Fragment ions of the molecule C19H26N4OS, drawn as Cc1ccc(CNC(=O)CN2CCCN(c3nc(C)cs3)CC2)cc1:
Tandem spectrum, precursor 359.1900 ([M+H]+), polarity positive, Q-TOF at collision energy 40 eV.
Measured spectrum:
**30-100%** 105.0705 [C8H9+], 127.0332 [C5H7N2S+], 141.0489 [C6H9N2S+], 155.0644 [C7H11N2S+], 165.0487 [C8H9N2S+], 167.0642 [C8H11N2S+], 210.1068 [C10H16N3S+]
**5-30%** 96.0815 [C6H10N+], 111.0925 [C6H11N2+], 115.0331 [C4H7N2S+], 143.0645 [C6H11N2S+], 153.0487 [C7H9N2S+], 181.0789 [C9H13N2S+], 359.1919 [C19H27N4OS+]
**0-5%** 70.0667 [C4H8N+], 79.0553 [C6H7+], 98.0971 [C6H12N+], 100.0223 [C4H6NS+], 125.0173 [C5H5N2S+], 182.0767 [C8H12N3S+]
